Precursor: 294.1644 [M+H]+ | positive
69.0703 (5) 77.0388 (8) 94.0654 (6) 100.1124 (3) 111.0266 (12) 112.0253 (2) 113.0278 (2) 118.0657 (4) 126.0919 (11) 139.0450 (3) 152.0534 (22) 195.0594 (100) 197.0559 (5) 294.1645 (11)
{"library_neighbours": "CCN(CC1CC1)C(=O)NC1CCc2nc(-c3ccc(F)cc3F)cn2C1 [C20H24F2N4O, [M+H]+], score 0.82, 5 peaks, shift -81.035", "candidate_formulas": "C20H20FN (-2.9 ppm), C15H23N3OS (+3.2 ppm), C7H19F4N7O (-5.4 ppm), C12H27N3OS2 (-8.3 ppm), C17H24ClNO (+8.5 ppm); 18 CHNOPSFCl formulas within 10 ppm", "formula": "C15H23N3OS", "fragments": "195.0594 C9H11N2OS+; 152.0534 C8H10NS+; 126.0919 C7H12NO+; 111.0266 C6H7S+; 94.0654 C6H8N+", "smiles": "Cc1nc(C2CCCN2C(=O)N(C)C2CCCC2)cs1", "instrument": "Bruker timsTOF Pro 2", "collision_energy": "stepped 20/40/60 eV", "ccs": "169.2"}
